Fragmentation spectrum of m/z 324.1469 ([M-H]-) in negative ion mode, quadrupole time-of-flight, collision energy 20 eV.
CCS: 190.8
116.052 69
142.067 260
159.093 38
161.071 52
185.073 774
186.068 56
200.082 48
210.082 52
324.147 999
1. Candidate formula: C17H19N5O2
2. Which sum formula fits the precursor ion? C17H18N5O2-
3. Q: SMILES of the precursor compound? CC(NC(=O)C=C1CCC1)c1ccc(-n2cc(C(N)=O)nn2)cc1
4. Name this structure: 1-{4-[1-(2-cyclobutylideneacetamido)ethyl]phenyl}-1H-1,2,3-triazole-4-carboxamide
